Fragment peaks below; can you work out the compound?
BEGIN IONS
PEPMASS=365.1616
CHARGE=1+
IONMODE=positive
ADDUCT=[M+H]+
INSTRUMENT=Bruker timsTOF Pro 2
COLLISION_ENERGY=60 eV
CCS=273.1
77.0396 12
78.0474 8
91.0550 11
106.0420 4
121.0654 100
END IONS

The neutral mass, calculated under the [M+H]+ assumption, is 365.1616 - 1.0073 = 364.1543 Da.
81 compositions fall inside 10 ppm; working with C20H20N4O3 (+2.2 ppm; RDBE 13).
Fragment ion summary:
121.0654 C8H9O+, loss of C12H12N4O2; methoxybenzyl
91.0550 C7H7+, loss of C13H14N4O3; benzyl/tropylium
78.0474 C6H6+, loss of C14H15N4O3
77.0396 C6H5+, loss of C14H16N4O3; phenyl
Interpreted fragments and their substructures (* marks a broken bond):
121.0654 *Cc1ccc(OC)cc1
91.0550 *Cc1ccc(*)cc1
78.0474 *c1ccc(*)cc1
77.0396 *c1ccc(*)cc1
ID: C(C)(C)c1noc2ncc(-c3nnc(CCc4ccc(OC)cc4)o3)cc12  FORMULA: C20H20N4O3
Heads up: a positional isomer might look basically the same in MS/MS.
